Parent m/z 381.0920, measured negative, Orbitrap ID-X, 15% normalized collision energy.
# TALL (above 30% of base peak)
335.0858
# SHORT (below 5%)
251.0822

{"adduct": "[M+HCOO]-", "formula": "C19H16N2O2S", "fragments": "335.0858 C19H15N2O2S-", "groups": "amide, benzene ring, thiophene", "smiles": "Cc1cccc(NC(=O)c2cccc(NC(=O)c3cccs3)c2)c1"}
